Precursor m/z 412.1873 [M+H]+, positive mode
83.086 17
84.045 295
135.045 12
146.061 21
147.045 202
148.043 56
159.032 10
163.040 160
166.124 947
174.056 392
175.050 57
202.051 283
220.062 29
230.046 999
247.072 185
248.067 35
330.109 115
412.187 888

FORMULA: C22H25N3O5
FRAGMENTS: 230.046 C12H8NO4+; 174.056 C10H8NO2+; 166.124 C10H16NO+
NAME: N-(1-cyclohexyl-5-oxopyrrolidin-3-yl)-5-(2,3-dihydro-1,4-benzodioxin-6-yl)-1,3-oxazole-4-carboxamide
SMILES: O=C(NC1CC(=O)N(C2CCCCC2)C1)c1ncoc1-c1ccc2c(c1)OCCO2
INSTRUMENT: Bruker timsTOF Pro 2
COLLISION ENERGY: 20/40/60 eV combined
CCS: 201.1
